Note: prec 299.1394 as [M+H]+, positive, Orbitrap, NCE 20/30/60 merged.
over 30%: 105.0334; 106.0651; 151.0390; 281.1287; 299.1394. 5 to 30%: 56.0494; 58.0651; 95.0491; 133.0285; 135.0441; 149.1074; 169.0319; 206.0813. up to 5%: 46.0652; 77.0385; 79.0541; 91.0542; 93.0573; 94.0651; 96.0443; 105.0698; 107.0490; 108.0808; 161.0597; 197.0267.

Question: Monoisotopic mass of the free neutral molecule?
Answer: 298.1317
Question: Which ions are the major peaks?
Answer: 281.1287 C17H17N2O2+, 151.0390 C8H7O3+, 106.0651 C7H8N+
Question: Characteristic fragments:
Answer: 105.0334 = benzoyl
Question: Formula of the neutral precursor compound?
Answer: C17H18N2O3
Question: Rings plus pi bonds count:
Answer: 10
Question: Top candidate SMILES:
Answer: O=C(O)c1cccc2c1OCCN(CCc1cccnc1)C2
